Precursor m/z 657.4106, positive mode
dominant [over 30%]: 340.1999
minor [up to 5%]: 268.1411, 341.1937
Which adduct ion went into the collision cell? [2M+Na]+. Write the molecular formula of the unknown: C18H27N3O2. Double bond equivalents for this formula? 7. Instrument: Bruker timsTOF Pro 2. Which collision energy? 60 eV. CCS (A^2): 275.7.
